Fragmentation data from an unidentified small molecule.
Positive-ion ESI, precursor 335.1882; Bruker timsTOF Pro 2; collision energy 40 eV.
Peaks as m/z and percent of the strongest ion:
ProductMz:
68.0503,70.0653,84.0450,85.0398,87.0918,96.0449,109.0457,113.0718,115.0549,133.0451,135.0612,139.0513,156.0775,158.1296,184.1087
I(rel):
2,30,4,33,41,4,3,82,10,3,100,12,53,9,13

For [M+H]+ the neutral molecule weighs 335.1882 - 1.0073 = 334.1809.
10 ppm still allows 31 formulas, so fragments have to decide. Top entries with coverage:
C17H23FN4O2 +1.3 ppm, 100%
C14H24F2N4O3 -2.2 ppm, 72%
C10H20F2N10O +5.9 ppm, 97%
On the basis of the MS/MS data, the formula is C17H23FN4O2 (+1.3 ppm; 8 rings and double bonds).
Here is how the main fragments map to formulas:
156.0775 C6H10N3O2+, loss of C11H14FN
135.0612 C9H8F+, loss of C8H16N4O2
113.0718 C5H9N2O+, loss of C12H15FN2O
87.0918 C4H11N2+, loss of C13H13FN2O2
85.0398 C3H5N2O+, loss of C14H19FN2O
Identity: N-ethyl-3-{[(6-fluoro-2,3-dihydro-1H-inden-1-yl)carbamoyl]amino}pyrrolidine-1-carboxamide, C17H23FN4O2, structure CCNC(=O)N1CCC(NC(=O)NC2CCc3ccc(F)cc32)C1.
